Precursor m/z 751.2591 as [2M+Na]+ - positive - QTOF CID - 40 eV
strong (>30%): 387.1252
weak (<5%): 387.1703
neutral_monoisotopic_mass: 364.1347
Chemical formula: C17H18F2N4O3
